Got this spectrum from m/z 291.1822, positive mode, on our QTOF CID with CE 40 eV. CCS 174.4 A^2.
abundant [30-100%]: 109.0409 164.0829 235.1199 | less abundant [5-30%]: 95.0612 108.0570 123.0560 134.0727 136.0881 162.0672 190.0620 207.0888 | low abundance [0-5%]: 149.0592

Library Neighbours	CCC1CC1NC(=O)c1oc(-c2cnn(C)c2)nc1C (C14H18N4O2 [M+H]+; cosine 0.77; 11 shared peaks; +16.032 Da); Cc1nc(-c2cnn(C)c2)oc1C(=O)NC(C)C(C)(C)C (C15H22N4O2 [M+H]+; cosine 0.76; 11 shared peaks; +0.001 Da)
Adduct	[M+H]+
Candidate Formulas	C15H22N4O2 (+2.2 ppm), C14H27ClN2O2 (-4.1 ppm), C8H19FN10O (+7.5 ppm); 11 CHNOPSFCl formulas within 10 ppm
Formula	C15H22N4O2
Neutral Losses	C4H8 (butene) to 235.1199
Rdbe	7
Smiles	CCN(C(=O)c1oc(-c2cnn(C)c2)nc1C)C(C)(C)C
Name	N-tert-butyl-N-ethyl-4-methyl-2-(1-methyl-1H-pyrazol-4-yl)-1,3-oxazole-5-carboxamide
